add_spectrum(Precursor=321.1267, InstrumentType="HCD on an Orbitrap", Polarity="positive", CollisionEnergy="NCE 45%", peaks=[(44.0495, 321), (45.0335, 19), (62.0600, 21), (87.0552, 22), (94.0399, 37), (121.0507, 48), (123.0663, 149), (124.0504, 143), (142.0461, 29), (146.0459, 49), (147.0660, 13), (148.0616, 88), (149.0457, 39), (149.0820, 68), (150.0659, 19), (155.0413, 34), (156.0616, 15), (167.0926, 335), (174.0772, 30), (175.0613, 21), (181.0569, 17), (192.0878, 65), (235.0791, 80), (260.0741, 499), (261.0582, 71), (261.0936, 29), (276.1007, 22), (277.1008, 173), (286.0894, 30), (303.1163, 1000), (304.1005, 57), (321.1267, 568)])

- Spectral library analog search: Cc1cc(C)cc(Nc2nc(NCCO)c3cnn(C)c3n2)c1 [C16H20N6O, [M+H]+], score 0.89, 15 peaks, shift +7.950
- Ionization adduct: [M+H]+
- Chemical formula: C14H14F2N6O
- Best-matching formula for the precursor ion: C14H15F2N6O+
- Number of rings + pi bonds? 10
- What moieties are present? alcohol; aniline nitrogen; benzene ring; pyrazole; pyrimidine; aryl fluoride
- Annotation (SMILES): Cn1ncc2c(NCCO)nc(Nc3ccc(F)c(F)c3)nc21
